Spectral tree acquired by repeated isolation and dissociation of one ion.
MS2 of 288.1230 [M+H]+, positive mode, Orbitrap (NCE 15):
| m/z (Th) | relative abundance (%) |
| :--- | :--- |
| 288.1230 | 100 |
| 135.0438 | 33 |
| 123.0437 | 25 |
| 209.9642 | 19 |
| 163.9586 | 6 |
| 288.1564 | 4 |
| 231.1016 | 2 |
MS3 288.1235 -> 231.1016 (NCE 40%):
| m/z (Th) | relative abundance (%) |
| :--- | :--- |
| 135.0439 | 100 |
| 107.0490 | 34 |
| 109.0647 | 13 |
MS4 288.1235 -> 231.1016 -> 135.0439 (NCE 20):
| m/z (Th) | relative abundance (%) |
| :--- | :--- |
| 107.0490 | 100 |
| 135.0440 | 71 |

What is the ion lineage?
C16H18NO4+ -(C2H3NO)-> C14H15O3+ -(C6H8O)-> C8H7O2+
- Molecular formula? C16H17NO4
- Structure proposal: Cc1cc(C(=O)N(C)Cc2ccc(C(=O)O)cc2)c(C)o1
